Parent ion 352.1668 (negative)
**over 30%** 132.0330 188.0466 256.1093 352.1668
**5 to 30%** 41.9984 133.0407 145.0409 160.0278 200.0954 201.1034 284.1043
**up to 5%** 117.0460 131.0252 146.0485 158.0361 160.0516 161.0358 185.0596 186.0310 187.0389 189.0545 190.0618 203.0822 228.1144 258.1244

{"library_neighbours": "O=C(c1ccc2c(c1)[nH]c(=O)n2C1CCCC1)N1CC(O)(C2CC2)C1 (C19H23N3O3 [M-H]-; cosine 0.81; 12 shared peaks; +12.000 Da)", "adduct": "[M-H]-", "neutral_mass": "353.1739", "candidate_formulas": "C20H23N3O3 (+0.4 ppm), C18H25F2N3S (+1.0 ppm), C14H29Cl2N5O (-2.4 ppm), C17H24FN3O4 (-2.9 ppm), C10H24FN9O2S (-4.8 ppm); 24 CHNOPSFCl formulas within 5 ppm", "formula": "C20H23N3O3", "smiles": "o1ccc(C)c1CN(C)C(=O)c1ccc2c(c1)[nH]c(=O)n2C1CCCC1", "instrument": "Orbitrap ID-X, MSn scans merged into one pseudo-MS2", "collision_energy": "stepped or merged NCE 20/40/45/60"}
